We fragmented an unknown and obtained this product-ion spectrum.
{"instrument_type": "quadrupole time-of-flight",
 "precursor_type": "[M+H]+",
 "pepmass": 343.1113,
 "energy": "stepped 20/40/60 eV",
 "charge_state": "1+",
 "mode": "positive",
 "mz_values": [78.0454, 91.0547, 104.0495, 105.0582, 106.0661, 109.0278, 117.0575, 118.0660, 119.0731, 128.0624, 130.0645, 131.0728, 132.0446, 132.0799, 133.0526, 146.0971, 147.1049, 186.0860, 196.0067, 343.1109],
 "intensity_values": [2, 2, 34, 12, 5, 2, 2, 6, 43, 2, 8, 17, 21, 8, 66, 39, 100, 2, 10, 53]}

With [M+H]+ as the ion type, we get M = 343.1113 - 1.0073 = 342.1040.
Mass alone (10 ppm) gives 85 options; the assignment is C18H18N2O3S, error +0.6 ppm, RDBE 11.
What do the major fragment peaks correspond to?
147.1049 C10H13N+, loss of C8H6NO3S
146.0971 C10H12N+, loss of C8H7NO3S
133.0526 C8H7NO+, loss of C10H12NO2S
119.0731 C8H9N+, loss of C10H10NO3S
104.0495 C7H6N+, loss of C11H13NO3S
Assigned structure O=C1Cc2cc(S(=O)(=O)Nc3cccc4c3CCCC4)ccc2N1; molecular formula C18H18N2O3S.
